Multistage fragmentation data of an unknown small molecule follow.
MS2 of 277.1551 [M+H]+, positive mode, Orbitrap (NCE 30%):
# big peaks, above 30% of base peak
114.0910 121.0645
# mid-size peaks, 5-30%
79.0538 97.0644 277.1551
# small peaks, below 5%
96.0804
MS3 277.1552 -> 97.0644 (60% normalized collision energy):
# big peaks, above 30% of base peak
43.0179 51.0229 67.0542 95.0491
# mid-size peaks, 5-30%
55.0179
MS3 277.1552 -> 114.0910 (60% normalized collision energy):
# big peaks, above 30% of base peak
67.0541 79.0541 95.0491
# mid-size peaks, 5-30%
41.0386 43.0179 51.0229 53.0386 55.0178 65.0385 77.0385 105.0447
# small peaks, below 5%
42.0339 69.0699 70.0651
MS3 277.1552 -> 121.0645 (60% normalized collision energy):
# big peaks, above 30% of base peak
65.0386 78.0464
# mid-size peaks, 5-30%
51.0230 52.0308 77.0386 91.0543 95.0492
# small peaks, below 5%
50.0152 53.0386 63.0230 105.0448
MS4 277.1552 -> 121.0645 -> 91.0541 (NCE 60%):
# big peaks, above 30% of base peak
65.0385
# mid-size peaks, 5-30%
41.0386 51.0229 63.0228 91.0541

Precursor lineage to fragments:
C15H21N2O3+ -(C9H12N2O2)-> C6H9O+
C15H21N2O3+ -(C9H9NO2)-> C6H12NO+
C15H21N2O3+ -(C7H12N2O2)-> C8H9O+ -(CH2O)-> C7H7+
1. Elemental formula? C15H20N2O3
2. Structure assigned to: 1-[(3-methoxyphenyl)methyl]-3-{7-oxabicyclo[2.2.1]heptan-2-yl}urea
3. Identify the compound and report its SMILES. COc1cccc(CNC(=O)NC2CC3CCC2O3)c1
